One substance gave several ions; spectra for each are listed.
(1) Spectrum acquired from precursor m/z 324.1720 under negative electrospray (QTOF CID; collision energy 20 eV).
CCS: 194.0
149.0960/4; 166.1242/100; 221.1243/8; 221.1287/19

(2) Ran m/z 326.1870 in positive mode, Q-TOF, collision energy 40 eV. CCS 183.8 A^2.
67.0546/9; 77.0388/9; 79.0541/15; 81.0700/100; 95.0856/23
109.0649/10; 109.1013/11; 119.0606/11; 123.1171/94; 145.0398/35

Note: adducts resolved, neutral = 325.1793 from 324.1720 as [M-H]-, 325.1797 from 326.1870 as [M+H]+.
formula: C19H23N3O2
fragments: from the [M-H]- precursor, 166.1242 C10H16NO-; 149.0960 C10H13O-
smiles: CC(C)=CC1C(C(=O)NCc2nc(-c3ccccc3)no2)C1(C)C
